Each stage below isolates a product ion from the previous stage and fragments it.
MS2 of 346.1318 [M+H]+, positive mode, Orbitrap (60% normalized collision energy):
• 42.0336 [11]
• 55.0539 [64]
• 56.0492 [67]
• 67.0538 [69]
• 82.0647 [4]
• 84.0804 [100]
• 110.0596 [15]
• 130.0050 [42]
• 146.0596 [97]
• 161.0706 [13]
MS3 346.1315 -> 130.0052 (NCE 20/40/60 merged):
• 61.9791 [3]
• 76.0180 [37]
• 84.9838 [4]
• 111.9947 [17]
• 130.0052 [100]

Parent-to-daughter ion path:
C18H21ClN3O2+ -(C13H16N2O)-> C5H5ClNO+
formula: C18H20ClN3O2
smiles: Cc1cccc(NC(=O)N2CCC(Oc3ccc(Cl)cn3)CC2)c1
